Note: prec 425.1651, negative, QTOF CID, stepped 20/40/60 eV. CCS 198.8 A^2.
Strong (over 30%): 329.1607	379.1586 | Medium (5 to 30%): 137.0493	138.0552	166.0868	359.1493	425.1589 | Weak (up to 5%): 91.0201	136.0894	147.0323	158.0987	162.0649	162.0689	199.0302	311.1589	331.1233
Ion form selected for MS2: [M+HCOO]-
Molecule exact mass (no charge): 380.1660
Possible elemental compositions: C16H27F2N2O4P (-2.0 ppm), C18H22F2N4O3 (+2.4 ppm), C18H22F6N2 (-4.8 ppm), C21H21FN4O2 (+5.4 ppm); 88 CHNOPSFCl formulas within 10 ppm
Deduce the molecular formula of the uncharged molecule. C18H22F2N4O3
Key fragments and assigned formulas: 379.1586 C18H21F2N4O3-; 359.1493 C18H20FN4O3-; 329.1607 C17H21N4O3-; 166.0868 C9H12NO2-
Neutral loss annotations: CH2O2 (formic acid from the adduct) to 379.1586
Predicted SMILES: CCOc1cccc(CNC(=O)NC2CCc3[nH]ncc3C2)c1OC(F)F
